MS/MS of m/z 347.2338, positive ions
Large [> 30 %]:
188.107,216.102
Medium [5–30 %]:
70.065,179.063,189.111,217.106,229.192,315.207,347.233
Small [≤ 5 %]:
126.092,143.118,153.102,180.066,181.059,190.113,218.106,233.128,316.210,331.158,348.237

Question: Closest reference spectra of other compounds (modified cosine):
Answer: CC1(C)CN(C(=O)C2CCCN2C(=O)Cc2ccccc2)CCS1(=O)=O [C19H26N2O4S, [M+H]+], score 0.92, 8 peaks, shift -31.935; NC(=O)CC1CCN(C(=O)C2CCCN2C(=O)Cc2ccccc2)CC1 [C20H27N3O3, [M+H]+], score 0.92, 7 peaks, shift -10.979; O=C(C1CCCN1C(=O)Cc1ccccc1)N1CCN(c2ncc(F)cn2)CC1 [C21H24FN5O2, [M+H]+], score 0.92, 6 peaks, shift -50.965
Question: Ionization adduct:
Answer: [M+H]+
Question: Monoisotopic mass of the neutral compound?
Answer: 346.2256
Question: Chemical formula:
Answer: C20H30N2O3
Question: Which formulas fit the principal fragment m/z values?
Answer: 216.102 C13H14NO2+; 188.107 C12H14NO+; 70.065 C4H8N+
Question: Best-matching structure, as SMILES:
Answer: COC(CNC(=O)C1CCCN1C(=O)Cc1ccccc1)C(C)(C)C
Question: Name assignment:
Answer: N-(2-methoxy-3,3-dimethylbutyl)-1-(2-phenylacetyl)pyrrolidine-2-carboxamide
Question: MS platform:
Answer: Bruker timsTOF Pro 2
Question: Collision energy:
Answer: 20 eV
Question: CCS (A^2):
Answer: 187.2
